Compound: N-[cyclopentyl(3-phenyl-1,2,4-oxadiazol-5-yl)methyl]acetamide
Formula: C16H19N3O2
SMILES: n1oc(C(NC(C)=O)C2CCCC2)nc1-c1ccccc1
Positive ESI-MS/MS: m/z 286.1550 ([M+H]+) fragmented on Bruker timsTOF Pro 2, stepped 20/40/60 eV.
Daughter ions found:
98.097 (100) 140.108 (62) 81.071 (25) 244.145 (7) 79.055 (6) 286.156 (6) 119.062 (4) 227.119 (3) 77.039 (3) 147.056 (3)
